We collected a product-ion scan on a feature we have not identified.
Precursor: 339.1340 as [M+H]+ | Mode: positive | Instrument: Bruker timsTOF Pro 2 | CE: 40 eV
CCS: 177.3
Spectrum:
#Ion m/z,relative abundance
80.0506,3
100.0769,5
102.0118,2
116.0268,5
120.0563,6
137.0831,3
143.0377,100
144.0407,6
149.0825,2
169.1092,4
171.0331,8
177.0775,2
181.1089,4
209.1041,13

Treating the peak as [M+H]+ leaves a neutral of 339.1340 - 1.0073 = 338.1267 Da.
Accurate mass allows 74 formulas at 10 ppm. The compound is C14H19ClN6O2 (+2.7 ppm, 8 rings plus double bonds).
Fragment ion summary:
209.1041 C9H13N4O2+, loss of C5H7ClN2
181.1089 C8H13N4O+, loss of C6H7ClN2O
171.0331 C7H8ClN2O+, loss of C7H12N4O
169.1092 C7H13N4O+, loss of C7H7ClN2O
143.0377 C6H8ClN2+, loss of C8H12N4O2
120.0563 C6H6N3+, loss of C8H14ClN3O2
100.0769 C5H10NO+, loss of C9H10ClN5O
Here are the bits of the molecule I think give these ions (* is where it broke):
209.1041 *CC(=O)N1CC(OC)CC1c1ncn[nH]1
181.1089 *CC(=O)N1CC(*)CC1c1ncn[nH]1
171.0331 *C(=O)Cn1nc(C)c(Cl)c1C
169.1092 *N1CC(OC)CC1c1ncn[nH]1
Output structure COC1CC(c2ncn[nH]2)N(C(=O)Cn2nc(C)c(Cl)c2C)C1, formula C14H19ClN6O2.
